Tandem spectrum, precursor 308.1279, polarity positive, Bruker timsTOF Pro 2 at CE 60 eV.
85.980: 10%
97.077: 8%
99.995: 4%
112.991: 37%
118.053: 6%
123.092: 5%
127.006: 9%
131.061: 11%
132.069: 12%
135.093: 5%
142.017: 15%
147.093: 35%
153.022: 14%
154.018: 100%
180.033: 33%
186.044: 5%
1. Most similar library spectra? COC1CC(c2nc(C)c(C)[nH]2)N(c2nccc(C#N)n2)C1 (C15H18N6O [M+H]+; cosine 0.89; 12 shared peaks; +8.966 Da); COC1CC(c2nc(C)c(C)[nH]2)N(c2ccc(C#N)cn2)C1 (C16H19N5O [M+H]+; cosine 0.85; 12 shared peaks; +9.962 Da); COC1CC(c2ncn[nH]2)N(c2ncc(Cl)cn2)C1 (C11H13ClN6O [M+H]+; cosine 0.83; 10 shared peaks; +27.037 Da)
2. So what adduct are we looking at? [M+H]+
3. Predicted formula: C14H18ClN5O
4. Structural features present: methoxy; pyrrolidine; imidazole; pyrimidine; aryl chloride
5. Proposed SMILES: C1(c2nc(C)c(C)[nH]2)CC(OC)CN1c1ncc(Cl)cn1
